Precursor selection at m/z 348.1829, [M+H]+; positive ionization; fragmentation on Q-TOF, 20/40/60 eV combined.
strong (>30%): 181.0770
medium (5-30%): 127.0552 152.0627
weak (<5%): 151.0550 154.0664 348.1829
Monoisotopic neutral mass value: 347.1746
Elemental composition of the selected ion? C20H22N5O+
Top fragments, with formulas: 181.0770 C12H9N2+; 154.0664 C11H8N+; 152.0627 C12H8+; 127.0552 C10H7+
What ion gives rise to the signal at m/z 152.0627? C12H8+
Interpret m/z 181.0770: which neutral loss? C8H13N3O
Predicted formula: C20H21N5O
Note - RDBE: 13
Substructures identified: secondary amine; benzene ring; pyrazole; alkyne
Molecular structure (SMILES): Cn1nccc1C1OCCC1NCc1ccc(C#Cc2cn[nH]c2)cc1
